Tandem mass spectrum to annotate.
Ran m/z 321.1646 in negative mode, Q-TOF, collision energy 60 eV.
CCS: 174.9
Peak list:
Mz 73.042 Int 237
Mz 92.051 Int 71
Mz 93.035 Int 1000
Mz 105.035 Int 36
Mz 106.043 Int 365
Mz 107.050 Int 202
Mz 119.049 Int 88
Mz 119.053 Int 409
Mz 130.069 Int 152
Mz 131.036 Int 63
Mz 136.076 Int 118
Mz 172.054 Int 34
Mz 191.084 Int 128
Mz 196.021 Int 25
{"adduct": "[M-H]-", "precursor_ion": "C17H25N2O2S-", "fragments": "106.043 C7H6O-; 93.035 C6H5O-; 73.042 C2H5N2O-", "formula": "C17H26N2O2S", "smiles": "c1(CCNC(=O)N(C)C2CCC(SCC)C2)ccc(O)cc1"}
